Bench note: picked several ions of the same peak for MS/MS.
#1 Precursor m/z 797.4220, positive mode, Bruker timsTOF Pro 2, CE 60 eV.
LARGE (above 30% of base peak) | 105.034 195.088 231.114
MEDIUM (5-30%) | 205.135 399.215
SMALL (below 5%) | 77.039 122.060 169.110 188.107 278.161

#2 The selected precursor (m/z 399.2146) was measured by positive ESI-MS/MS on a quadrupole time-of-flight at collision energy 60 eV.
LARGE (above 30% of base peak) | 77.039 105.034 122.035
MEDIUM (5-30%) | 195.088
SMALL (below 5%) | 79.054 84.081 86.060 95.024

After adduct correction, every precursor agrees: 398.2074 from 797.4220 as [2M+H]+; 398.2073 from 399.2146 as [M+H]+.
1. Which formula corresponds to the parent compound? C20H26N6O3
2. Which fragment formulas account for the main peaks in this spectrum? from the [2M+H]+ precursor, 231.114 C13H15N2O2+, 205.135 C12H17N2O+, 195.088 C8H11N4O2+, 105.034 C7H5O+
3. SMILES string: c1cccc(C(=O)NC2CCN(C(=O)Nc3cnn(CC(=O)N(C)C)c3)CC2)c1
